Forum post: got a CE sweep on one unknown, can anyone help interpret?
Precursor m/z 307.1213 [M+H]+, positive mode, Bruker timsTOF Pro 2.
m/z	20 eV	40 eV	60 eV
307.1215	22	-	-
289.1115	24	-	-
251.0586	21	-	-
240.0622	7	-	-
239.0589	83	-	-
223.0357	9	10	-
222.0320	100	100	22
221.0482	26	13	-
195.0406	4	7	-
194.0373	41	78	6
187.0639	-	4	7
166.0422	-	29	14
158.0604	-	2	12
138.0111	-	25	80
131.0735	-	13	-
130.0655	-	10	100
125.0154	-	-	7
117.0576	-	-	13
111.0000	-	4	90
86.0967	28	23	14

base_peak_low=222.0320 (C11H9ClNO2+); base_peak_high=130.0655 (C9H8N+)
{"fragments": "289.1115 C16H18ClN2O+; 251.0586 C12H12ClN2O2+; 239.0589 C11H12ClN2O2+; 222.0320 C11H9ClNO2+; 221.0482 C11H10ClN2O+; 194.0373 C10H9ClNO+; 166.0422 C9H9ClN+; 158.0604 C10H8NO+", "formula": "C16H19ClN2O2", "smiles": "CC1(C)CC1NC(=O)C1CCN(c2cccc(Cl)c2)C1=O"}
